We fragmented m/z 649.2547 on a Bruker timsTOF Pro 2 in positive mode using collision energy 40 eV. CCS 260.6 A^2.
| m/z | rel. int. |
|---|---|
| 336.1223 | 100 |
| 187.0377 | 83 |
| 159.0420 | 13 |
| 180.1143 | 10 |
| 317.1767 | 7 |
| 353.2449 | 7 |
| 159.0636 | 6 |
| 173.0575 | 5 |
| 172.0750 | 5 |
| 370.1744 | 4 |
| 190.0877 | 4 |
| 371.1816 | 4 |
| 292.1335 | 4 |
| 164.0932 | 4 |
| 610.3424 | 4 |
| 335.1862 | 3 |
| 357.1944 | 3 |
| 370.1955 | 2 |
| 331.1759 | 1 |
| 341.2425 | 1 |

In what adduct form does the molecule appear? [2M+Na]+
Elemental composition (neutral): C18H19NO4
Annotated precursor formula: C36H38N2NaO8+
Write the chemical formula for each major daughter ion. 190.0877 C11H12NO2+; 187.0377 C9H8NaO3+; 173.0575 C9H10NaO2+; 172.0750 C11H10NO+; 159.0420 C8H8NaO2+
In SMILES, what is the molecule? COc1ccc(C(NC(=O)c2cc(C)ccc2C)C(=O)O)cc1
